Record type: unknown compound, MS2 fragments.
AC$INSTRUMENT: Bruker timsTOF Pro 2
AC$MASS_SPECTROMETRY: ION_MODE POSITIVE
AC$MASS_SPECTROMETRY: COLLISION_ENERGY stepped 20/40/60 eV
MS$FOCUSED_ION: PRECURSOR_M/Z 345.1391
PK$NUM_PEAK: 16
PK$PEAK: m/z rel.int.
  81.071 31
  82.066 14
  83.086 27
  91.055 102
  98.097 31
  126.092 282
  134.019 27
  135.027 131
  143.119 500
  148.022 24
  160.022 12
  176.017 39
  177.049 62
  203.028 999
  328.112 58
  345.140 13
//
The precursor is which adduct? [M+H]+
Formula: C17H20N4O2S
Structure, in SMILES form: NC(=O)C1CCCCC1NC(=O)Nc1nc(-c2ccccc2)cs1
